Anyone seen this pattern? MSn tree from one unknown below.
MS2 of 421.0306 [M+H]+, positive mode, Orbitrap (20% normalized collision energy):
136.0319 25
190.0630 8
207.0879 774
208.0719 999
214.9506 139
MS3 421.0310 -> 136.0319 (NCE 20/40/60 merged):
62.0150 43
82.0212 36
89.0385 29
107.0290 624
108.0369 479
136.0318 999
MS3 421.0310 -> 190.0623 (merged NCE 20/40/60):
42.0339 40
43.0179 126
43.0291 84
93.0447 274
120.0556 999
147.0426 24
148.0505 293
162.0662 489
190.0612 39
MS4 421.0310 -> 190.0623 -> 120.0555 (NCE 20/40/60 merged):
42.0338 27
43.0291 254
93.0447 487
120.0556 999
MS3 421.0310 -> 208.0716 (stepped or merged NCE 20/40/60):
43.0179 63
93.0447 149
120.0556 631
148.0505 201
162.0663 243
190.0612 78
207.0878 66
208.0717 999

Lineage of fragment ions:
C17H15BrFN4O3+ -(C9H10BrN4O2)-> C8H5FO+
{"formula": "C17H14BrFN4O3", "smiles": "c12cc(F)c(Br)cc1C(NC(=O)c1nc(-c3cnn(C)c3)oc1C)CO2"}
